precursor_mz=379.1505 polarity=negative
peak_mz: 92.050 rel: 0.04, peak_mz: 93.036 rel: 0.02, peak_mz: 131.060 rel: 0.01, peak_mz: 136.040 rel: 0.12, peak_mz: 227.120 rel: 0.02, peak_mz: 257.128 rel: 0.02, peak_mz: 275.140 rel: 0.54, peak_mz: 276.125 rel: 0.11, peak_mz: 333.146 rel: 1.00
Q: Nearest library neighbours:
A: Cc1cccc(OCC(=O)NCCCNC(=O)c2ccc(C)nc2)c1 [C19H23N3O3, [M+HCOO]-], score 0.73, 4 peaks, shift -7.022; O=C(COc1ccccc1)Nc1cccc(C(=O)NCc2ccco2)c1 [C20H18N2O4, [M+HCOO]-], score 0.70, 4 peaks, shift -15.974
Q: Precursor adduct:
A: [M+HCOO]-
Q: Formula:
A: C17H22N2O5
Q: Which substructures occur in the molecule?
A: amide; benzene ring; morpholine
Q: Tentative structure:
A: N1(C(=O)c2cccc(OCC(N)=O)c2)CCOC2(CCCOC2)C1
Q: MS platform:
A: Bruker timsTOF Pro 2
Q: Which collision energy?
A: 20/40/60 eV combined
Q: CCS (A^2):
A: 185.8
